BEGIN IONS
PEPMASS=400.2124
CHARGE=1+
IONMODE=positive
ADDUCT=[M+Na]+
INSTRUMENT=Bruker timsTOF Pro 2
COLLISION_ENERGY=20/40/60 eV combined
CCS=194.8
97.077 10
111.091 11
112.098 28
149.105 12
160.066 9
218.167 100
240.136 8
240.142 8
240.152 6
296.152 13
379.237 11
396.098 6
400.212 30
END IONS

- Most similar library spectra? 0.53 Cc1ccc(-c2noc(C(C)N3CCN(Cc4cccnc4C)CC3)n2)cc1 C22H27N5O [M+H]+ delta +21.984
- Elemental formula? C22H27N5O
- SMILES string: C1CN(Cc2ncccc2C)CCN1C(C)c1nc(-c2ccc(C)cc2)no1
